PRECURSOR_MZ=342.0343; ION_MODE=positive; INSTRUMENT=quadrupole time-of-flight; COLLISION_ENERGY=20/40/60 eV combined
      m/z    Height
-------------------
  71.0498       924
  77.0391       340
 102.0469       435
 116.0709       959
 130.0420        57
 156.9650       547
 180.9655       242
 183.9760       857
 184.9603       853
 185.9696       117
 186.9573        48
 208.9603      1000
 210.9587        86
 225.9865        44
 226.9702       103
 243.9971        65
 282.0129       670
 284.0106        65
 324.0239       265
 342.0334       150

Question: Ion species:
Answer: [M+H]+
Question: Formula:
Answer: C14H16BrNO4
Question: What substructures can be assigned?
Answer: carboxylic acid; amide; benzene ring; aryl bromide
Question: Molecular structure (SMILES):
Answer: O=C(O)CC(NC(=O)C1CCCO1)c1cccc(Br)c1
